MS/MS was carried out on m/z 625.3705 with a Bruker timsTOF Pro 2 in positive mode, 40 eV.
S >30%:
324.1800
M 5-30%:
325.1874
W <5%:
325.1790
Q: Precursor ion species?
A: [2M+Na]+
Q: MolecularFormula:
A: C16H23N5O
Q: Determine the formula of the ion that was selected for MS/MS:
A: C32H46N10NaO2+
